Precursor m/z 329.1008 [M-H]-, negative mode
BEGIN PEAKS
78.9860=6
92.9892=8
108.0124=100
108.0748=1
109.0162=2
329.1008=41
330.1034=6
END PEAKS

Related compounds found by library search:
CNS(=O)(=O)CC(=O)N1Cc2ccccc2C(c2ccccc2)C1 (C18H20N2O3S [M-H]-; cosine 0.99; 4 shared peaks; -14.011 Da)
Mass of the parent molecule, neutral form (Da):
330.1072
Formula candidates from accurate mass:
C11H23O9P (+0.3 ppm), C14H22N2O3S2 (+2.7 ppm), C14H15ClN8 (-8.3 ppm); 70 CHNOPSFCl formulas within 10 ppm
Anyone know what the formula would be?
C14H22N2O3S2
Assign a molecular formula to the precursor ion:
C14H21N2O3S2-
Canonical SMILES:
C1c2cc(CNC(=O)CS(=O)(=O)NC)sc2CCC1(C)C
MS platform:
Bruker timsTOF Pro 2
Energy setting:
20 eV
CCS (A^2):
184.3
